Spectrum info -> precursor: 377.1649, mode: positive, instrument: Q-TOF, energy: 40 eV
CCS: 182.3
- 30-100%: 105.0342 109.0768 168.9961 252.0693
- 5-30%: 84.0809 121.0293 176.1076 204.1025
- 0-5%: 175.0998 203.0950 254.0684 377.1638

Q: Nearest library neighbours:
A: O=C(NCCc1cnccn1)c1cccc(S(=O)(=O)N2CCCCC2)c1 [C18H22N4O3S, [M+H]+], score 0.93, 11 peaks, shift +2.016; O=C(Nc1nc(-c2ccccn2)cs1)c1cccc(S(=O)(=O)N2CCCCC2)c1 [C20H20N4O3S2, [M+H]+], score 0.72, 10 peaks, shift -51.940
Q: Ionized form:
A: [M+H]+
Q: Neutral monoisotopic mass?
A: 376.1569
Q: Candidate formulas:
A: C15H31ClFO5P (-1.4 ppm), C18H24N4O3S (+1.9 ppm), C17H23F3N2O4 (-9.0 ppm); 97 CHNOPSFCl formulas within 10 ppm
Q: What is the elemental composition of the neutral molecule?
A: C18H24N4O3S
Q: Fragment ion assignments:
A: 252.0693 C12H14NO3S+; 109.0768 C6H9N2+; 105.0342 C7H5O+
Q: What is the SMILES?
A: Cn1nccc1CCNC(=O)c1cccc(S(=O)(=O)N2CCCCC2)c1
